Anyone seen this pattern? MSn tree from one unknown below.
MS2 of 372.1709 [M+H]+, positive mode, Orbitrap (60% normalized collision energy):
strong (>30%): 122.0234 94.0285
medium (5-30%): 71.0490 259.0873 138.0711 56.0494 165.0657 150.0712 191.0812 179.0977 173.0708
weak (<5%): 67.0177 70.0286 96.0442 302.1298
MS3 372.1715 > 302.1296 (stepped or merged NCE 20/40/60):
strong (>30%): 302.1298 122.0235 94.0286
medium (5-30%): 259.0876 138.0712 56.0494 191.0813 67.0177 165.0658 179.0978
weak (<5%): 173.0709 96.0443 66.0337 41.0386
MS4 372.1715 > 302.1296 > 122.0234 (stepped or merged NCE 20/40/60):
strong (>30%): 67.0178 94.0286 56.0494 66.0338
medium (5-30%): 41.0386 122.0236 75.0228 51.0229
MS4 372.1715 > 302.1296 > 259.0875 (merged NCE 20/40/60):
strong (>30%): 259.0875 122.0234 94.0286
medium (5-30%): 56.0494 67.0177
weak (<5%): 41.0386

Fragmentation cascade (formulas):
C20H23FN3O3+ -(C4H6O)-> C16H17FN3O2+ -(C10H13FN2)-> C6H4NO2+
C20H23FN3O3+ -(C4H6O)-> C16H17FN3O2+ -(C2H5N)-> C14H12FN2O2+
Suggest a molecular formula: C20H22FN3O3. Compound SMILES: O=C(c1ccnc(OC2CCOC2)c1)N1CCN(c2ccc(F)cc2)CC1.
